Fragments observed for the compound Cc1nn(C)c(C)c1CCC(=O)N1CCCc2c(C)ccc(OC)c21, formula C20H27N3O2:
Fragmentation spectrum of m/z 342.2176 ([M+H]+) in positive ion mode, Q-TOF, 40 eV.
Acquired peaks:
- 30-100%: 123.092 [C7H11N2+]
- 5-30%: 150.092 [C9H12NO+] 163.100 [C10H13NO+] 165.103 [C9H13N2O+] 178.124 [C11H16NO+]
- 0-5%: 162.092 [C10H12NO+]
CCS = 184.9
